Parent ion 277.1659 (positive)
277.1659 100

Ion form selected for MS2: [M+H]+. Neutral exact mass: 276.1586. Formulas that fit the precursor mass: C14H20N4O2 (0.0 ppm), C14H28OS2 (+1.7 ppm), C11H21FN4O3 (-4.1 ppm), C13H24O6 (+4.8 ppm); 6 CHNOPSFCl formulas within 5 ppm. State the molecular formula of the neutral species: C14H20N4O2. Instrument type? Orbitrap ID-X. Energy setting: NCE 20.
